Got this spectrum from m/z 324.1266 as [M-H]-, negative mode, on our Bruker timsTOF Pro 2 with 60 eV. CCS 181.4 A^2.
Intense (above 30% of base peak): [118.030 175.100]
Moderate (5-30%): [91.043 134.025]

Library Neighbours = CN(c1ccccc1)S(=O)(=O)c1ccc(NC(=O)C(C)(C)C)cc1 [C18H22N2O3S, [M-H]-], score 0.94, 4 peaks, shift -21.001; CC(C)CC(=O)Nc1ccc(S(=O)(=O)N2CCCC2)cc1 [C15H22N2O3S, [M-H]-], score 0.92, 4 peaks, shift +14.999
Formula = C16H23NO4S
Fragments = 175.100 C11H13NO-, 118.030 C7H4NO-, 91.043 C6H5N-
Smiles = c1cc(NC(=O)C(C)CC)ccc1S(=O)(=O)CC1CCCO1
